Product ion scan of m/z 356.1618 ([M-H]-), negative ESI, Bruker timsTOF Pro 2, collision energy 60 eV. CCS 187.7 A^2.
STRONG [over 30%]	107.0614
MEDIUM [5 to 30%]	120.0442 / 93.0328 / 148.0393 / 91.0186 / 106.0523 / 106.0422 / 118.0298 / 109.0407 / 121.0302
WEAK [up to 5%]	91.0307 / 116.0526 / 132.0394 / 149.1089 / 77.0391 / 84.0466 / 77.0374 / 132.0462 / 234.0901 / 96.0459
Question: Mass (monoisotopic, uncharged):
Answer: 357.1689
Question: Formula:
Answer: C19H23N3O4
Question: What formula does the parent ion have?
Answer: C19H22N3O4-
Question: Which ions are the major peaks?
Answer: 148.0393 C8H6NO2-, 120.0442 C7H6NO-, 107.0614 C6H7N2-
Question: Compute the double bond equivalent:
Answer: 10
Question: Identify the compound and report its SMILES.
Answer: CC(C)n1nccc1C1OCCC1C(=O)NCc1ccc2c(c1)OCO2
